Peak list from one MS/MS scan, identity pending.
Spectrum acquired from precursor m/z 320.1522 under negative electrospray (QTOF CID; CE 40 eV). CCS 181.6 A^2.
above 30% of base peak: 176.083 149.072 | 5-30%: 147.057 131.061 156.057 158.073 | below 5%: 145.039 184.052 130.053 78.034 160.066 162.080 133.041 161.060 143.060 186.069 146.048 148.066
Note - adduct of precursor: [M-H]-. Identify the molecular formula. C18H19N5O. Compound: 2-[2-(1H-1,3-benzodiazol-2-yl)ethyl]-5,6-diethyl-3-oxo-2,3-dihydropyridazine-4-carbonitrile. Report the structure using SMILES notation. CCc1nn(CCc2nc3ccccc3[nH]2)c(=O)c(C#N)c1CC.
